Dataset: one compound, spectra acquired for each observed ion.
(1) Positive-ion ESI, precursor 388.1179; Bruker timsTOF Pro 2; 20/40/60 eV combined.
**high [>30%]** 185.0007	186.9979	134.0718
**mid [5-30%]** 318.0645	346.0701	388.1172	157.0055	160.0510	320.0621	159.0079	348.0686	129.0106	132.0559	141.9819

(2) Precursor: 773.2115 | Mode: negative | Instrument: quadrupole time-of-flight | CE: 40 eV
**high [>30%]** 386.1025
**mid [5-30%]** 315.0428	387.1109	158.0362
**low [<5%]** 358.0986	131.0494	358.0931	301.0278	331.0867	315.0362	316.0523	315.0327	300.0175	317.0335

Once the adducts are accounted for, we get 387.1106 from 388.1179 as [M+H]+; 387.1094 from 773.2115 as [2M-H]-.
Formula: C18H18ClN5O3
Fragments: from the [2M-H]- precursor, 386.1025 C18H17ClN5O3-; 131.0494 C9H7O-
Smiles: COc1cc(C(=O)Nc2cccc(-n3cnnn3)c2)cc(Cl)c1OC(C)C
Name: 3-chloro-5-methoxy-4-(propan-2-yloxy)-N-[3-(1H-1,2,3,4-tetrazol-1-yl)phenyl]benzamide
